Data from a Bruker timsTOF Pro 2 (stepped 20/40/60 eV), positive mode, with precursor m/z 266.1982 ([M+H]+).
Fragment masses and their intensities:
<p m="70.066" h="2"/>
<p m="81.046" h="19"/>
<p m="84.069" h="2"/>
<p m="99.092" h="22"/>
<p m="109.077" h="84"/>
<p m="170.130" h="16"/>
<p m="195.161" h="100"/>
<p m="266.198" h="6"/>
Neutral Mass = 265.1903
Fragments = 195.161 C10H19N4+, 170.130 C8H16N3O+, 109.077 C6H9N2+, 99.092 C5H11N2+, 81.046 C4H5N2+
Formula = C13H23N5O
Rdbe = 5
Smiles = CCNC(=O)N1CCN(Cc2nccn2CC)CC1
